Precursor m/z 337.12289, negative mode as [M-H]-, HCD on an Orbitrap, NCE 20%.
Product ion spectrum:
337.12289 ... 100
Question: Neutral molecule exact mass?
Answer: 338.1300
Question: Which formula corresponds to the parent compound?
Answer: C16H22N2O4S
Question: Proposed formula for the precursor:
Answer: C16H21N2O4S-
